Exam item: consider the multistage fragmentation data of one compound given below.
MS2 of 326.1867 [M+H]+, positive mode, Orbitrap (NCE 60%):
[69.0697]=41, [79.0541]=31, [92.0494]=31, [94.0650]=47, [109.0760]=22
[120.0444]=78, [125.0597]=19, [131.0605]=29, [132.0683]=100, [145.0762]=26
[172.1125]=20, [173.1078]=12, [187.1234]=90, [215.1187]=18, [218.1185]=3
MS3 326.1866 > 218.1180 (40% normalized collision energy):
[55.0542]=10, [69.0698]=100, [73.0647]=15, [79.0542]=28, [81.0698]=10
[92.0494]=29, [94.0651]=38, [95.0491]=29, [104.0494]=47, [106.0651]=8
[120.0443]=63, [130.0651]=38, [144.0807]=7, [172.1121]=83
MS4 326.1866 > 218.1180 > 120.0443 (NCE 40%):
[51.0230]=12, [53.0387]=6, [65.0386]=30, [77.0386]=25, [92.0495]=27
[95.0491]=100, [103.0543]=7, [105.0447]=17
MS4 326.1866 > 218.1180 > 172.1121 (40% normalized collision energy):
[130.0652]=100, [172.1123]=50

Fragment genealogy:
C19H24N3O2+ -(C6H8N2)-> C13H16NO2+ -(C6H10O)-> C7H6NO+
C19H24N3O2+ -(C6H8N2)-> C13H16NO2+ -(CH2O2)-> C12H14N+
Give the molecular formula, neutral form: C19H23N3O2
What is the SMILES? Nc1ccccc1NC(=O)CCCCCC(=O)Nc1ccccc1
